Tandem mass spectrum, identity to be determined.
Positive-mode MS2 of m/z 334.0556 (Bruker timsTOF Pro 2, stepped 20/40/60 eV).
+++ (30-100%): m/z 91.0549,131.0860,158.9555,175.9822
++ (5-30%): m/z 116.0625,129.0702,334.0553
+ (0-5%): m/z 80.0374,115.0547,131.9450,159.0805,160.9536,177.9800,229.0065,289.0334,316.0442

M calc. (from [M+H]+): 334.0556 - 1.0073 = 333.0483 Da
The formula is C15H16BrN3O (+1.9 ppm, RDBE 9).
So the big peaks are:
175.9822 C4H7BrN3+, loss of C11H10O
158.9555 C4H4BrN2+, loss of C11H13NO
131.0860 C10H11+, loss of C5H6BrN3O
129.0702 C10H9+, loss of C5H8BrN3O
116.0625 C9H8+, loss of C6H9BrN3O
115.0547 C9H7+, loss of C6H10BrN3O
91.0549 C7H7+, loss of C8H10BrN3O; benzyl/tropylium
These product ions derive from O=C(NCc1[nH]ncc1Br)C1CCc2ccccc2C1, molecular formula C15H16BrN3O.
